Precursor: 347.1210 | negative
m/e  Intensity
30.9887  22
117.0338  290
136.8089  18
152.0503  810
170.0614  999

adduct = [M-H]-
formula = C18H18F2N2O3
groups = amide; alcohol; benzene ring
smiles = C1(NC(=O)c2noc3c2CCc2ccccc2-3)CCCC(F)(F)C1O
instrument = Bruker timsTOF Pro 2
collision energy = 60 eV
ccs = 200.8
